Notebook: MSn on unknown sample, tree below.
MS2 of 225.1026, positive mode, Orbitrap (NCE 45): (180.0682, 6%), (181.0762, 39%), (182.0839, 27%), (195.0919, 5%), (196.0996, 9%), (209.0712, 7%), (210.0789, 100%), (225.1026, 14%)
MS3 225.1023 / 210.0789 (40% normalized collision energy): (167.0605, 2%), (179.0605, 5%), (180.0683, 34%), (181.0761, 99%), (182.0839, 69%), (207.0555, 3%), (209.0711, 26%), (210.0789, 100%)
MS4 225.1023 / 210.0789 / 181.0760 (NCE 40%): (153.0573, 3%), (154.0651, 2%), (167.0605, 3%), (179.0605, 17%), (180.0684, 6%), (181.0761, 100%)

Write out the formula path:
C14H13N2O+, minus CH3 gives C13H10N2O+, minus CHO gives C12H9N2+
- Precursor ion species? [M]+
- Based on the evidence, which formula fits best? C14H13N2O+
- Which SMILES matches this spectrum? COc1cccc2c1nc1ccccc1[n+]2C
- Name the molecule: 1-methoxy-5-methylphenazin-5-ium
